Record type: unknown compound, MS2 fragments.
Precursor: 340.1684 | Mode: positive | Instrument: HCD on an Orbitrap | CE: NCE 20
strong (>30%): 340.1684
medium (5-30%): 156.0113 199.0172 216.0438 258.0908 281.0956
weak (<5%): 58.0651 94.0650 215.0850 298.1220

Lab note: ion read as [M+H]+, so M = 340.1684 - 1.0073 = 339.1611 Da.
21 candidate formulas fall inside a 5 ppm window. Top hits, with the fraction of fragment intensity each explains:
C15H27ClFNO4 -0.4 ppm, 72%
C16H25N3O3S -1.6 ppm, 100%
C14H19F2N7O -2.3 ppm, 100%
C16H22F5NO -3.0 ppm, 75%
Coverage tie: C16H25N3O3S and C14H19F2N7O. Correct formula C16H25N3O3S, mass error -1.6 ppm, RDBE 6.
Interpreting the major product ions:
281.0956 C13H17N2O3S+, loss of C3H9N
258.0908 C10H16N3O3S+, loss of C6H10
216.0438 C7H10N3O3S+, loss of C9H16
199.0172 C7H7N2O3S+, loss of C9H19N
156.0113 C6H6NO2S+, loss of C10H20N2O
Observed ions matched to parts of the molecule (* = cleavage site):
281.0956 *S(=O)(=O)c1ccc(NC(=O)NC2CCCCC2)cc1
258.0908 *NC(=O)Nc1ccc(S(=O)(=O)NC(C)C)cc1
216.0438 *NC(=O)Nc1ccc(S(=O)(=O)N*)cc1
The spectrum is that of 4-{[(cyclohexylamino)carbonyl]amino}-N-isopropylbenzenesulfonamide, C16H25N3O3S, SMILES c1(S(=O)(=O)NC(C)C)ccc(NC(=O)NC2CCCCC2)cc1.
